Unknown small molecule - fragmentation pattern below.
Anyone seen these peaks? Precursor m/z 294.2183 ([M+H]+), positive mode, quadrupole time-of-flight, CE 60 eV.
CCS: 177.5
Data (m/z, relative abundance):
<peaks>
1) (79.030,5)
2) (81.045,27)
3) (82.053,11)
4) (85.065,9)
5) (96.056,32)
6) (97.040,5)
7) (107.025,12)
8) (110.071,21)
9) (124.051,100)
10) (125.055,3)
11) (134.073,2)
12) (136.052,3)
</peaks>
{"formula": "C16H27N3O2", "smiles": "COC1(CC(=O)Nc2cnn(CCC(C)C)c2C)CCC1", "name": "2-(1-methoxycyclobutyl)-N-[5-methyl-1-(3-methylbutyl)-1H-pyrazol-4-yl]acetamide"}
